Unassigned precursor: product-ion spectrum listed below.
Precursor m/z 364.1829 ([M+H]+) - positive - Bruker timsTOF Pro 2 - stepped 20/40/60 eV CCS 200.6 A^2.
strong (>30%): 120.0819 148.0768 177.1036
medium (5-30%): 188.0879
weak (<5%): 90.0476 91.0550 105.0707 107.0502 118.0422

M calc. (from [M+H]+): 364.1829 - 1.0073 = 363.1756 Da
Mass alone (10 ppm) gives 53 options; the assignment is C22H22FN3O, error +2.6 ppm, RDBE 13.
Peak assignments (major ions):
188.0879 C12H11FN+, loss of C10H12N2O
177.1036 C10H13N2O+, loss of C12H10FN
148.0768 C9H10NO+, loss of C13H13FN2
Proposed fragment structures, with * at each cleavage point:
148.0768 *Cc1ccc(C(=O)NC)cc1
ID: CNC(=O)c1ccc(CN2CC=C(c3c[nH]c4cc(F)ccc34)CC2)cc1  FORMULA: C22H22FN3O
